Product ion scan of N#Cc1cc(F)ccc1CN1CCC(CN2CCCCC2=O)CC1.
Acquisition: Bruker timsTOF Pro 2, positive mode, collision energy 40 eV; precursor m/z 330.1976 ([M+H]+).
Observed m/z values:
84.0812 16 C5H10N+
112.0764 16 C6H10NO+
134.0405 54 C8H5FN+
163.0672 6 C9H8FN2+
180.1391 14 C11H18NO+
229.1142 7 C14H14FN2+
231.1298 100 C14H16FN2+
330.1988 7 C19H25FN3O+
